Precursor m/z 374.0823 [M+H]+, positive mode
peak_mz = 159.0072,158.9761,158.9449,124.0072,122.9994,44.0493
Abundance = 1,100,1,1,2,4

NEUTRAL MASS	373.0749
FORMULA	C19H17Cl2N3O
FRAGMENTS	158.9761 C7H5Cl2+, 44.0493 C2H6N+
SMILES	CN1CC(c2nc3ccccc3n2Cc2ccc(Cl)c(Cl)c2)CC1=O
INSTRUMENT	Orbitrap ID-X
COLLISION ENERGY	60% (normalized)
